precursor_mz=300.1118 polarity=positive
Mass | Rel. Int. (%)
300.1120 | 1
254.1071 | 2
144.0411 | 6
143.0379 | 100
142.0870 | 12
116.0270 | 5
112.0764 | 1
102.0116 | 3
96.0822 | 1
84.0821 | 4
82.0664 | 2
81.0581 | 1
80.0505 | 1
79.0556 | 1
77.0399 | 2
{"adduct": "[M+H]+", "formula": "C13H18ClN3O3", "rdbe": "6", "smiles": "Cc1nn(CC(=O)N2CCC(C)(C(=O)O)C2)c(C)c1Cl", "instrument": "Bruker timsTOF Pro 2", "collision_energy": "40 eV", "ccs": "169.1"}
